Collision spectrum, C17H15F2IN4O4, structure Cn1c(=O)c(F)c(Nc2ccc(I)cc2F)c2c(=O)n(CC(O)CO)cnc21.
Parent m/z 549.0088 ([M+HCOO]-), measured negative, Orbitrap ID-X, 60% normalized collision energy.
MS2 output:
[126.905, 100] I-|[408.958, 18]|[365.953, 10]|[239.049, 5]|[350.929, 5]|[428.965, 3]|[442.980, 3]|[385.959, 2]|[340.958, 2]|[358.948, 2]
